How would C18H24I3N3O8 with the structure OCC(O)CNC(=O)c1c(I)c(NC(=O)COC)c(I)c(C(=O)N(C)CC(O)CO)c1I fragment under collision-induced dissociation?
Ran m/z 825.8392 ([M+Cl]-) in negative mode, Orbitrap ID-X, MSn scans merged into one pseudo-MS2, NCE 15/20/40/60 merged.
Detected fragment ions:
> 30 %: 126.9046 [I-]
5–30 %: 179.0859
≤ 5 %: 116.0713 [C5H10NO2-]
